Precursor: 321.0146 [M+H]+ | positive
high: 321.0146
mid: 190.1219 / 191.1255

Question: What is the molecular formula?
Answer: C13H10BrFN4
Question: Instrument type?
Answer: Orbitrap ID-X
Question: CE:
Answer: NCE 20%
